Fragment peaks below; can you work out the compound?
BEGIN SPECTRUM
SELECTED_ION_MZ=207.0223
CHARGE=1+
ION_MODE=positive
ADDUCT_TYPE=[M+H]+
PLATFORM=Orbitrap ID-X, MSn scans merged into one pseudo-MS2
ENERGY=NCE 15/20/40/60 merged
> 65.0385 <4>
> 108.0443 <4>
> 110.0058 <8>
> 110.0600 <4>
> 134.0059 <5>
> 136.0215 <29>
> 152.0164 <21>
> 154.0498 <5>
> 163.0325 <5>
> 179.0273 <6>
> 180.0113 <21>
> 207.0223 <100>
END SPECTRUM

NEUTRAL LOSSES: CO (carbon monoxide) to 179.0273, CO2 (carbon dioxide) to 163.0325
FORMULA: C9H6N2O2S
SMILES: O=C(O)c1ccc(-c2cscn2)nc1
